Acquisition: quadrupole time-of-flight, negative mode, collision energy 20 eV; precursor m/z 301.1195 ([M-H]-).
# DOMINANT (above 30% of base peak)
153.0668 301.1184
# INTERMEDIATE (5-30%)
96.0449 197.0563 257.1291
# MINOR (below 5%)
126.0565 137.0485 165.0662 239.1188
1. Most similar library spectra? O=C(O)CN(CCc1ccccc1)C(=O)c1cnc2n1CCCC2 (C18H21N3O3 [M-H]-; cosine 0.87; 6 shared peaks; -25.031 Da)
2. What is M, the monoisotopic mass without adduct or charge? 302.1267
3. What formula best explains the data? C16H18N2O4
4. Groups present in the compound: carboxylic acid; amide; benzene ring
5. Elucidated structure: Cc1noc(C)c1C(=O)N(CCc1ccccc1)CC(=O)O
